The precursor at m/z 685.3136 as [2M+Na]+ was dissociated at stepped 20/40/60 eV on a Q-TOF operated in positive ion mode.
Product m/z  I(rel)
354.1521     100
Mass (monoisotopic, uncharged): 331.1620
Neutral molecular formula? C14H20F3N5O
